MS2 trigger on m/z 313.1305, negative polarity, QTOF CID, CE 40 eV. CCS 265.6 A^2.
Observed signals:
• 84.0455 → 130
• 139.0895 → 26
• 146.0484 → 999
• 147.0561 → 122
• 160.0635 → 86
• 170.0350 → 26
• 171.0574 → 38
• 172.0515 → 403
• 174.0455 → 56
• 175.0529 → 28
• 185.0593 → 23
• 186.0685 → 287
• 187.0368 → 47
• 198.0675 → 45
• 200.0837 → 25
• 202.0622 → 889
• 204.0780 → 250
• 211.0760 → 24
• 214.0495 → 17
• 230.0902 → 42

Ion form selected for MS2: [M-H]-
What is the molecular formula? C16H18N4O3
Tentative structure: c1c(C(=O)N(C)Cc2conc2CC)ccc2[nH]c(=O)n(C)c12
Proposed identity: N-[(3-ethyl-1,2-oxazol-4-yl)methyl]-N,3-dimethyl-2-oxo-2,3-dihydro-1H-1,3-benzodiazole-5-carboxamide
